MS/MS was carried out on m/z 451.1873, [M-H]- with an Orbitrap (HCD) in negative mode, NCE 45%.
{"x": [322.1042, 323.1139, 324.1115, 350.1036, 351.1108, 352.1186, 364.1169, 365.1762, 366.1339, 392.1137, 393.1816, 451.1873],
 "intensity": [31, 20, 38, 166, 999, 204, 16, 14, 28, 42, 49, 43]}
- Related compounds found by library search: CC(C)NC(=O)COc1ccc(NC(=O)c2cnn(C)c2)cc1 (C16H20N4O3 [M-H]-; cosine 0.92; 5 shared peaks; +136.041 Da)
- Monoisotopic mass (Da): 452.1961
- Assigned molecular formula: C26H24N6O2
- Identify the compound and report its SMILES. CC(C)NC(=O)COc1cccc(-c2nc(Nc3ccc4[nH]ncc4c3)c3ccccc3n2)c1
